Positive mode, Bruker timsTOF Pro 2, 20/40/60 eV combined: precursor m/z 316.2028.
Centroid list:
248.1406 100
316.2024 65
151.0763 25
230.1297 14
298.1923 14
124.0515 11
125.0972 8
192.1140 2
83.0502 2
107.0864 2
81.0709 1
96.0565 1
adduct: [M+H]+
neutral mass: 315.1947
formula: C18H25N3O2
groups: amide; furan; pyrazole
smiles: Cc1oc(C(C)C)cc1C(=O)Nc1cc(C)n(C(C)C2CC2)n1
